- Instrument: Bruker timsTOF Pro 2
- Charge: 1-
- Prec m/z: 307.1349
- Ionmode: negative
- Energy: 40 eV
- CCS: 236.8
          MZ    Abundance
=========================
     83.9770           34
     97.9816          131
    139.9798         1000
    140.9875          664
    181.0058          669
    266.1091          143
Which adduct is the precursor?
[M-H]-
So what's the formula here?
C13H20N6OS
Tentative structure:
C(CSc1nnc2nc(O)c(C)nn12)C1CCCCN1C
